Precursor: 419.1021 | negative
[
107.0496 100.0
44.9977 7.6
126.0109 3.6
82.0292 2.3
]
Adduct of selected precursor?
[M+HCOO]-
Possible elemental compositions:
C19H19ClN2O4 (+1.5 ppm), C16H23Cl2F3O2 (+3.1 ppm), C14H19ClF4N2O3 (+5.0 ppm); 66 CHNOPSFCl formulas within 5 ppm
Determine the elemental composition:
C19H19ClN2O4
What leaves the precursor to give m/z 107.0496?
C13H13ClN2O5
Any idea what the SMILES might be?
O1C(=O)N(c2cccc(Cl)c2)CC1CNC(=O)COc1ccccc1C
Which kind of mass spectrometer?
Orbitrap ID-X
Energy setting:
60% (normalized)
